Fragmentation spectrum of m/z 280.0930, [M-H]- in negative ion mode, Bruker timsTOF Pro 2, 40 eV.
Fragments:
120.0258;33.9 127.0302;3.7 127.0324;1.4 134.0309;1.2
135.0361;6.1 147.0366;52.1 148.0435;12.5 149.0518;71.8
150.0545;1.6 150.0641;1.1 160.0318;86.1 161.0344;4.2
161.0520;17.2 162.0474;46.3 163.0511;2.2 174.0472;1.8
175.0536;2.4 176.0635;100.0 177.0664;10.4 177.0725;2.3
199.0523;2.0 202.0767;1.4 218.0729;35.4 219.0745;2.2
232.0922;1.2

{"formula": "C13H16FN3OS", "smiles": "CSCC(C)(O)CNc1ncnc2ccc(F)cc12"}
